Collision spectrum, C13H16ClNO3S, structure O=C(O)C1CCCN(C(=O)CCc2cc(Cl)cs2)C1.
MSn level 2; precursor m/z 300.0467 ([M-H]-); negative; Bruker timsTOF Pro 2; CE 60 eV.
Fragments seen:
109.0126   100
118.9534   2
128.0727   80
151.0098   10
152.0152   36
200.0713   2
CCS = 181.0
